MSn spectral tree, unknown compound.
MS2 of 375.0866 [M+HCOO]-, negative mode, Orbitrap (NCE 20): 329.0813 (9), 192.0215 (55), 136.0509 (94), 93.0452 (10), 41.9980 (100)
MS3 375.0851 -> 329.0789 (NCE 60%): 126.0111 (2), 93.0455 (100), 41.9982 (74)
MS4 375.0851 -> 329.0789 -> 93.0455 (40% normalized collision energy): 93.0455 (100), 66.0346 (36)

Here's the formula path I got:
C17H16ClN4O4- -(CH2O2)-> C16H14ClN4O2- -(C11H9ClN2O2)-> C5H5N2-
- Identify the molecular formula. C16H15ClN4O2
- Structure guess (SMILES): c1cc(Cl)ccc1N1CC(NC(=O)Nc2cccnc2)CC1=O
